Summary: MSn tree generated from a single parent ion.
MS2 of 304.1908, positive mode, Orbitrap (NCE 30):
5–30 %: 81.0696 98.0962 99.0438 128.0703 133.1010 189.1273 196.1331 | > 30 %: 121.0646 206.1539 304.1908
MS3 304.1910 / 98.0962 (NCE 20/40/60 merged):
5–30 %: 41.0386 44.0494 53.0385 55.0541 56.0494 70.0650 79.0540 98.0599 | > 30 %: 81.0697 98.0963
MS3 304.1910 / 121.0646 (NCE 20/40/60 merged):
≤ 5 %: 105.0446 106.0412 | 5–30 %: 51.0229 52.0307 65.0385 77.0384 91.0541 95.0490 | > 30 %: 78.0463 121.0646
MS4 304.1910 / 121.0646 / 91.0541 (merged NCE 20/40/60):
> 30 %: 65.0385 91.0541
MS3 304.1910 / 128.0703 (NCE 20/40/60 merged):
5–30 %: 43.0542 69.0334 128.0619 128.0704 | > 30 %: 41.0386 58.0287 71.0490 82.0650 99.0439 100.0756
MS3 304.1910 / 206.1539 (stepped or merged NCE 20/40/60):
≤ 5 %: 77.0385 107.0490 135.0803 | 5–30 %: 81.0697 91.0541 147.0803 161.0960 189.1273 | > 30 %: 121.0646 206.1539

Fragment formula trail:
C18H26NO3+, minus C12H14O3 gives C6H12N+
C18H26NO3+, minus C10H17NO2 gives C8H9O+, minus CH2O gives C7H7+
C18H26NO3+, minus C12H16O gives C6H10NO2+
C18H26NO3+, minus C5H6O2 gives C13H20NO+
Question: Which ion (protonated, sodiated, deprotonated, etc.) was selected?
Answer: [M+H]+
Question: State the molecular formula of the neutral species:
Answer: C18H25NO3
Question: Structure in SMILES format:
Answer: COc1ccc(C2CCCCN(C(=O)C3CCOC3)C2)cc1
